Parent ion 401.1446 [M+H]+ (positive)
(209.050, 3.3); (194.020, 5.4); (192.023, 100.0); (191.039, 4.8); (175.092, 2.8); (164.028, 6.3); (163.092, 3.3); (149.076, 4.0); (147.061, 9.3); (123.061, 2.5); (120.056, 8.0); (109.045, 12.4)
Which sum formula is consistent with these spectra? C20H21FN4O2S. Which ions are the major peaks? 163.092 C11H12F+; 149.076 C10H10F+; 147.061 C10H8F+; 109.045 C7H6F+. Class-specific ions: 109.045 = fluorobenzyl. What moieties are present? amide; benzene ring; pyrazole; thiazole; aryl fluoride. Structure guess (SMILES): Cn1cc(-c2nc(C(=O)NCC3(c4cccc(F)c4)CCOCC3)cs2)cn1. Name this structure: N-{[4-(3-fluorophenyl)oxan-4-yl]methyl}-2-(1-methyl-1H-pyrazol-4-yl)-1,3-thiazole-4-carboxamide. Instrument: Bruker timsTOF Pro 2. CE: 40 eV. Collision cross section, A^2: 200.3.
